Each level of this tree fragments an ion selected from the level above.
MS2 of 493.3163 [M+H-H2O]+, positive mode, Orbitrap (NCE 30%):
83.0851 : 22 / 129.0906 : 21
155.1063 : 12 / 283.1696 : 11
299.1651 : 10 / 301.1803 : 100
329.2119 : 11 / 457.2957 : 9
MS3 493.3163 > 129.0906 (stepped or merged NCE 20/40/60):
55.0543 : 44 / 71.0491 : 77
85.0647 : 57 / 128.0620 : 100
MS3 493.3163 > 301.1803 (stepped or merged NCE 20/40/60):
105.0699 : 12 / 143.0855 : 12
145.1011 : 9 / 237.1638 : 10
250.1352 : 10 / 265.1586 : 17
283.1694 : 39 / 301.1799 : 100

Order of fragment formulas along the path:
C28H45O7+ -(C21H32O5)-> C7H13O2+
C28H45O7+ -(C9H20O4)-> C19H25O3+
FORMULA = C28H46O8
CLASS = Steroids and steroid derivatives / Bile acids, alcohols and derivatives
NP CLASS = Terpenoids > Steroids > Ecdysteroids
SMILES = C(C)(O)(C(O)CC(C)C(C)(O)CO)C1CCC2(O)C3=CC(=O)C4CC(O)C(O)CC4(C)C3CCC12C
